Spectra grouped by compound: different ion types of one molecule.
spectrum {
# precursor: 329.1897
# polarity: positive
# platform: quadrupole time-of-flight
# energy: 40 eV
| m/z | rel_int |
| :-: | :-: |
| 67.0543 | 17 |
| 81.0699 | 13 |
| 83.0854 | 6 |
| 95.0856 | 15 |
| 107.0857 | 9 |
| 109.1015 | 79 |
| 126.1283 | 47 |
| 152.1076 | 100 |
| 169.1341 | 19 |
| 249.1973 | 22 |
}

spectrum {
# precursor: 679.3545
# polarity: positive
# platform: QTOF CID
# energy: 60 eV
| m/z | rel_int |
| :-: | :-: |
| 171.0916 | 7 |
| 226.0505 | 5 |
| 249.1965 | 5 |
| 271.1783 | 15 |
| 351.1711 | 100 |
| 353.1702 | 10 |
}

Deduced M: 328.1824 from 329.1897 as [M+H]+; 328.1826 from 679.3545 as [2M+Na]+.
{"formula": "C16H28N2O3S", "fragments": "from the [M+H]+ precursor, 249.1973 C15H25N2O+, 169.1341 C9H17N2O+, 152.1076 C9H14NO+, 126.1283 C8H16N+, 109.1015 C8H13+", "smiles": "CS(=O)(=O)C1CCCC(NC(=O)N2CC3CCCCC3C2)C1"}
